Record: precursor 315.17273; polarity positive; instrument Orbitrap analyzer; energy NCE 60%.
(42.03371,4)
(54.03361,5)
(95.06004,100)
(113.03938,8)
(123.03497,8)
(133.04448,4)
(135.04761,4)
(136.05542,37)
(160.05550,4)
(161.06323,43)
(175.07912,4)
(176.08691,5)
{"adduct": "[M+H]+", "neutral_mass": "314.1655", "formula": "C16H19FN6", "rdbe": "10", "groups": "secondary amine, benzene ring, pyrazole, aryl fluoride", "smiles": "Cc1c(C(C)NCc2cnn(C)c2)nnn1-c1ccc(F)cc1"}
